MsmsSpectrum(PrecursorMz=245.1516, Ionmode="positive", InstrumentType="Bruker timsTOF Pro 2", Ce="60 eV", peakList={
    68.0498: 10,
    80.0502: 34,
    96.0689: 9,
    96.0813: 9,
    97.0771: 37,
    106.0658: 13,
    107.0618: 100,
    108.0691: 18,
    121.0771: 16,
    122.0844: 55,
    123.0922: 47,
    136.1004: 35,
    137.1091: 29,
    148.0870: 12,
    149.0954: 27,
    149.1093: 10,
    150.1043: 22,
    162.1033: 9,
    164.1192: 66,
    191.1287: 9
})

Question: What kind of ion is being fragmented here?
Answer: [M+H]+
Question: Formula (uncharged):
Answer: C12H16N6
Question: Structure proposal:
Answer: CCc1cc(N2CCn3cnnc3C2)nc(C)n1
